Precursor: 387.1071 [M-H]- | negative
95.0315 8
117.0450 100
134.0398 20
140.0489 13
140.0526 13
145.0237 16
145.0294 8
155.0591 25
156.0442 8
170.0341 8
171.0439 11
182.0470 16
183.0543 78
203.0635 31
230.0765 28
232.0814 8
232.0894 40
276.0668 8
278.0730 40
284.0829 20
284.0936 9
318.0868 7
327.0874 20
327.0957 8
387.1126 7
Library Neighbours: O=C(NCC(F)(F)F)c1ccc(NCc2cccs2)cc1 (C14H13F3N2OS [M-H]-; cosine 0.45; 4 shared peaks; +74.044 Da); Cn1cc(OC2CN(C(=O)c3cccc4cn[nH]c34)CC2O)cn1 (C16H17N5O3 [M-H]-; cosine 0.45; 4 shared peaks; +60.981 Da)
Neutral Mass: 388.1147
Formula: C19H15F3N4O2
Smiles: O=C1NCCN(C(=O)c2ccn3ccnc3c2)C1c1ccccc1C(F)(F)F
Name: 4-{imidazo[1,2-a]pyridine-7-carbonyl}-3-[2-(trifluoromethyl)phenyl]piperazin-2-one
Instrument: Bruker timsTOF Pro 2
Collision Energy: 40 eV
Ccs: 174.8
